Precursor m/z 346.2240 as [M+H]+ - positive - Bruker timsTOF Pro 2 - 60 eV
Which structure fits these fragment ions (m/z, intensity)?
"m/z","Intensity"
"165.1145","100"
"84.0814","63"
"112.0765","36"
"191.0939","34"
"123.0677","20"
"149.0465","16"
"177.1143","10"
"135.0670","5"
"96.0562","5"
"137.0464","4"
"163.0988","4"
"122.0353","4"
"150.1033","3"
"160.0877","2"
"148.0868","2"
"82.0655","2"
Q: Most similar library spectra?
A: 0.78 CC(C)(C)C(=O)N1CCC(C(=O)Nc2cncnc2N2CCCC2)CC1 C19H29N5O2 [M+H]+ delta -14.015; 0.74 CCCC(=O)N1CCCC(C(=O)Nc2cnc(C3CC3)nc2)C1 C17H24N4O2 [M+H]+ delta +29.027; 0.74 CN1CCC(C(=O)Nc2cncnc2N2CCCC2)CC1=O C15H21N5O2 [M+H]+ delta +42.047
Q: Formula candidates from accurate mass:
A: C18H27N5O2 (+0.7 ppm), C15H28FN5O3 (-2.6 ppm), C17H32ClN3O2 (-4.6 ppm); 18 CHNOPSFCl formulas within 10 ppm
Q: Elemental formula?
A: C18H27N5O2
Q: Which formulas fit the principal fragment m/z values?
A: 165.1145 C8H13N4+, 112.0765 C6H10NO+, 84.0814 C5H10N+
Q: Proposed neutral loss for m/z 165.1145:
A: C10H15NO2
Q: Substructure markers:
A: 84.0814 = tetrahydropyridinium (piperidine type)
Q: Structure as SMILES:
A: CCCC(=O)N1CCCC(C(=O)Nc2cncnc2N2CCCC2)C1
